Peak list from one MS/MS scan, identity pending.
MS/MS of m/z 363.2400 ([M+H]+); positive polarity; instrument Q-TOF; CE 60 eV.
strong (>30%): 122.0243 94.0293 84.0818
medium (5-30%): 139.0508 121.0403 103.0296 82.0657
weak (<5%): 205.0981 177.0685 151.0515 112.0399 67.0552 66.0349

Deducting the [M+H]+ adduct from the precursor gives 363.2400 - 1.0073 = 362.2327 Da.
Neutral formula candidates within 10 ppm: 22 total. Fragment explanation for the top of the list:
C19H30N4O3 +2.6 ppm, 100%
C17H27FN8 -4.3 ppm, 73%
C24H30N2O -8.5 ppm, 73%
C16H32ClFN6 -9.3 ppm, 98%
C15H26N10O +10.0 ppm, 100%
No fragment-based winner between C19H30N4O3 and C15H26N10O; C19H30N4O3 is assigned (+2.6 ppm, RDBE 7).
Explained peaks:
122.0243 C6H4NO2+, loss of C13H27N3O
121.0403 C6H5N2O+, loss of C13H26N2O2
94.0293 C5H4NO+, loss of C14H27N3O2
84.0818 C5H10N+, loss of C14H21N3O3; tetrahydropyridinium (piperidine type)
82.0657 C5H8N+, loss of C14H23N3O3
Correct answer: CC(C)Oc1cccc(C(=O)NC2CCN(C(=O)NC(C)(C)C)CC2)n1 with formula C19H30N4O3
